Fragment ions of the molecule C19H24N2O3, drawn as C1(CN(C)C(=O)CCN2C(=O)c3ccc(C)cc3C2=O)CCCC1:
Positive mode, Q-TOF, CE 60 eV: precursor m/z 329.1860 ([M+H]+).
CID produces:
abundant (over 30%): 147.0445 [C9H7O2+], 174.0555 [C10H8NO2+]
less abundant (5 to 30%): 91.0545 [C7H7+], 116.0506 [C8H6N+], 119.0497 [C8H7O+], 144.0448 [C9H6NO+]
low abundance (up to 5%): 118.0426 [C8H6O+]
Ion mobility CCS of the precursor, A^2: 183.9
